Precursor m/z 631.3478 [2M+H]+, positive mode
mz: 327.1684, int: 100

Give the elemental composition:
C16H21N5O2
Identify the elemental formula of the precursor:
C32H43N10O4+
MS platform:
Bruker timsTOF Pro 2
Which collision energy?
stepped 20/40/60 eV
Collision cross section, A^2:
258.6
